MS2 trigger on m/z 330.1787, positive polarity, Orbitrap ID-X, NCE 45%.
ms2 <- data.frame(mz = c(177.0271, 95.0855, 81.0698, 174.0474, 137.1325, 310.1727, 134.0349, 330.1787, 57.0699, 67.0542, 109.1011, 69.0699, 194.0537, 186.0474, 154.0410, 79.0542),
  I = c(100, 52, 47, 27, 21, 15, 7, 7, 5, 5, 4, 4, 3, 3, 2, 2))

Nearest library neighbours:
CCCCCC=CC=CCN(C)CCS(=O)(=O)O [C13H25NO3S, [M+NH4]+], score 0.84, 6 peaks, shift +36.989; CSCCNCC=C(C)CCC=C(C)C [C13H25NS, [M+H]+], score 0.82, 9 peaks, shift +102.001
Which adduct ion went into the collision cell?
[M+H]+
Candidate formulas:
C16H22F3N3O (-0.2 ppm), C14H19N9O (+0.5 ppm), C11H28FN5OS2 (-1.5 ppm), C11H20FN9O2 (-3.0 ppm), C13H23F4N3O2 (-3.7 ppm); 16 CHNOPSFCl formulas within 5 ppm
Which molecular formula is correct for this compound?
C16H22F3N3O
Annotated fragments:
177.0271 C6H4F3N2O+, 95.0855 C7H11+, 81.0698 C6H9+
Fingerprint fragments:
57.0699 = butyl cation
Predicted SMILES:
Cn1ncc(C(=O)N2CC3(C)CC2CC(C)(C)C3)c1C(F)(F)F
